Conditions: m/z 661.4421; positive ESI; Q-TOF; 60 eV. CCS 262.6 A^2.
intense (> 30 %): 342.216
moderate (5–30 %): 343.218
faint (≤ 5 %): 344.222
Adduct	[2M+Na]+
Formula	C18H29N3O2
Fragments	342.216 C18H29N3NaO2+
